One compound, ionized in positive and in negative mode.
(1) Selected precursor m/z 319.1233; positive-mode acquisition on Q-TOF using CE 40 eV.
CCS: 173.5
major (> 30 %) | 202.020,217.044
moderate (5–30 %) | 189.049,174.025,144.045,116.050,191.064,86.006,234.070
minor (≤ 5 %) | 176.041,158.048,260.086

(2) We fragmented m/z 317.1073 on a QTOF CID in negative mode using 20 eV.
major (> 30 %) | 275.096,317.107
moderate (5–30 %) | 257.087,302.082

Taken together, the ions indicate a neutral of 318.1160 from 319.1233 as [M+H]+, 318.1146 from 317.1073 as [M-H]-.
Question: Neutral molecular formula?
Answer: C15H18N4O2S
Question: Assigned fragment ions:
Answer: from the [M+H]+ precursor, 217.044 C11H9N2OS+; 202.020 C10H6N2OS+; 191.064 C10H11N2S+; 189.049 C10H9N2S+; 174.025 C9H6N2S+
Question: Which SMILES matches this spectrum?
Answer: CSc1ncc(C(=O)NCCNC(C)=O)n1-c1ccccc1
Question: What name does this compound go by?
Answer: N-(2-{[2-(methylsulfanyl)-1-phenyl-1H-imidazol-5-yl]formamido}ethyl)acetamide
